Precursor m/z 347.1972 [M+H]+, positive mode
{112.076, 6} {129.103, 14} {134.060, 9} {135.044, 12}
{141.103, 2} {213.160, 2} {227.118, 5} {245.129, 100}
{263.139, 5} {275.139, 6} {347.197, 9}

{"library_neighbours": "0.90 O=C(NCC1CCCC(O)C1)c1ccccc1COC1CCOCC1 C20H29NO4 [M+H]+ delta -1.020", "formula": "C19H26N2O4", "fragments": "245.129 C14H17N2O2+; 135.044 C8H7O2+; 129.103 C6H13N2O+", "rdbe": "8", "smiles": "C1(=O)CCC(NC(=O)c2ccccc2COC2CCOCC2)C(C)N1", "name": "N-(2-methyl-6-oxopiperidin-3-yl)-2-[(oxan-4-yloxy)methyl]benzamide", "instrument": "Bruker timsTOF Pro 2", "collision_energy": "20 eV", "ccs": "178.2"}
